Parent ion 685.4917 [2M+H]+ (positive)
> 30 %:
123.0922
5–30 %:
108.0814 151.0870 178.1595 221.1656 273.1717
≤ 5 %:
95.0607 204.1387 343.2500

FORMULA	C20H30N4O
FRAGMENTS	151.0870 C8H11N2O+, 123.0922 C7H11N2+, 108.0814 C7H10N+
SMILES	Cn1cc(C(C)(C)NC(=O)c2cccc(NC(C)C(C)C)c2C)cn1
INSTRUMENT	Bruker timsTOF Pro 2
COLLISION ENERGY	60 eV
CCS	273.2
